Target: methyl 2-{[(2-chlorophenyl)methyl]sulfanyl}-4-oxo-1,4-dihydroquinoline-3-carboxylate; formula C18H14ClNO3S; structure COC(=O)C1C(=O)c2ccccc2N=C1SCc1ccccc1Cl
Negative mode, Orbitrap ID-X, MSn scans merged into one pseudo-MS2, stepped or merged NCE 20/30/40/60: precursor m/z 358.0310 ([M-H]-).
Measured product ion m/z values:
peak(57.975, 6) "CNS-"
peak(65.998, 5)
peak(142.029, 7) "C9H4NO-"
peak(143.037, 7) "C9H5NO-"
peak(144.045, 5) "C9H6NO-"
peak(147.014, 9) "C8H5NS-"
peak(174.055, 4) "C10H8NO2-"
peak(175.009, 12)
peak(188.017, 16) "C10H6NOS-"
peak(189.024, 100) "C10H7NOS-"
peak(202.050, 22) "C11H8NO3-"
peak(221.014, 4) "C10H7NO3S-"
peak(233.013, 4)
peak(234.037, 18)
peak(290.027, 23) "C17H8NO2S-"
peak(358.028, 41) "C18H13ClNO3S-"
